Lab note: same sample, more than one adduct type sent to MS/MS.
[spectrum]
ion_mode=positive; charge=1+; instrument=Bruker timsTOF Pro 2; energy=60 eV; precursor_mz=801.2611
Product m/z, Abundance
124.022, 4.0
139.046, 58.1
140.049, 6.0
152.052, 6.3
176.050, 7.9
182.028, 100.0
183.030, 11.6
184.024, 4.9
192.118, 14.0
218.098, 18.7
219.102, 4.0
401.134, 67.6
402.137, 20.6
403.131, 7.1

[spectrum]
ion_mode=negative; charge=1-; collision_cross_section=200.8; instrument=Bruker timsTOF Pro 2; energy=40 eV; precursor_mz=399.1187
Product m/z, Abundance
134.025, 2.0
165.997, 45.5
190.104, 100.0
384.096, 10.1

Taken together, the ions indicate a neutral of 400.1269 from 801.2611 as [2M+H]+, 400.1260 from 399.1187 as [M-H]-.
1. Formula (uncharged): C21H21FN2O3S
2. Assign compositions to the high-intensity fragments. from the [M-H]- precursor, 384.096 C20H17FN2O3S-, 190.104 C12H13FN-, 165.997 C7H4NO2S-
3. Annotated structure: CS(=O)c1ccc(NC(=O)C(=O)N2CC3(CCCC3)c3c(F)cccc32)cc1
